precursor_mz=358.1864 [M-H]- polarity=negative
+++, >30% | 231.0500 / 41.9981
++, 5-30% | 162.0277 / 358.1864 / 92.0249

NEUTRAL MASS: 359.1933
CANDIDATE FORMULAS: C12H30ClN5O5 (+0.4 ppm), C16H24F3N5O (+1.1 ppm), C13H25F4N5O2 (-2.1 ppm); 23 CHNOPSFCl formulas within 5 ppm
FORMULA: C16H24F3N5O
GROUPS: urea; pyrimidine; trifluoromethyl
SMILES: CC1(C)CCCN(C(=O)NCCNc2nccc(C(F)(F)F)n2)CC1
INSTRUMENT: Orbitrap ID-X
COLLISION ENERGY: stepped or merged NCE 15/20/60
